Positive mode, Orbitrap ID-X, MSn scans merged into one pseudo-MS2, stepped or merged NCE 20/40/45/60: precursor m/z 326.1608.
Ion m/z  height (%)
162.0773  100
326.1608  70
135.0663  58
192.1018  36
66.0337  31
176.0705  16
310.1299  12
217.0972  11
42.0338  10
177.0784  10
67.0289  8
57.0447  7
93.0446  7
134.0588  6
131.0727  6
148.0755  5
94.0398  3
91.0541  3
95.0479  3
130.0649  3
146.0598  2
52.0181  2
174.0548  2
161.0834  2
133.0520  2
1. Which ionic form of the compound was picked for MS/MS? [M+H]+
2. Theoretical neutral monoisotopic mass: 325.1539
3. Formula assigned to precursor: C17H20N5O2+
4. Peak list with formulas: 310.1299 C16H16N5O2+, 192.1018 C11H14NO2+, 177.0784 C10H11NO2+, 176.0705 C10H10NO2+, 162.0773 C7H8N5+, 135.0663 C6H7N4+, 134.0588 C6H6N4+, 42.0338 C2H4N+
5. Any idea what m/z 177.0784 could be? C10H11NO2+
6. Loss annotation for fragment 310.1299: CH4
7. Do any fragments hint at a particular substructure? 91.0541 = benzyl/tropylium
8. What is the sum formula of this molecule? C17H19N5O2
9. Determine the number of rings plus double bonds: 11
10. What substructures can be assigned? methoxy, benzene ring
11. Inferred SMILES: COc1cc2c(cc1OC)CN(c1ccc3nnc(C)n3n1)CC2
